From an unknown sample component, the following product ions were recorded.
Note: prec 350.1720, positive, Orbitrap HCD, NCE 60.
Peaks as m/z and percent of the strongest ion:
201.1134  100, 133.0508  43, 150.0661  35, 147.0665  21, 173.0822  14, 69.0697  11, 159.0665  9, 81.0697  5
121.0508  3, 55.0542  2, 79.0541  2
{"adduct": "[M+H]+", "formula": "C18H19N7O", "smiles": "Cc1cn2nc(OCC3CCN(c4nccc(C#N)n4)CC3)ccc2n1"}
